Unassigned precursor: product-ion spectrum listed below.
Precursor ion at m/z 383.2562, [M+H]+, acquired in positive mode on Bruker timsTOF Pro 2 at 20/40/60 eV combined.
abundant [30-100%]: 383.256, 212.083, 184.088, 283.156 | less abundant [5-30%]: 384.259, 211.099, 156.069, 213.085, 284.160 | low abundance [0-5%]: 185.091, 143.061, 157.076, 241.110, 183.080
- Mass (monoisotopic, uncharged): 382.2481
- Elemental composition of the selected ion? C21H31N6O+
- Annotated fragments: 283.156 C16H19N4O+; 212.083 C12H10N3O+; 211.099 C12H11N4+; 184.088 C11H10N3+; 156.069 C10H8N2+
- What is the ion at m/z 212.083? C12H10N3O+
- What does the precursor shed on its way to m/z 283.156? C5H12N2
- What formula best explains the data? C21H30N6O
- In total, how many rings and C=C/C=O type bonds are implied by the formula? 10
- Which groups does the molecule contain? amide; tertiary amine; aniline nitrogen; benzene ring; piperazine
- Write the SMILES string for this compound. Cc1ccc(Nc2cccc(C(=O)NCC(C)CN3CCN(C)CC3)c2)nn1
- Library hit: N-[2-methyl-3-(4-methylpiperazin-1-yl)propyl]-3-[(6-methylpyridazin-3-yl)amino]benzamide
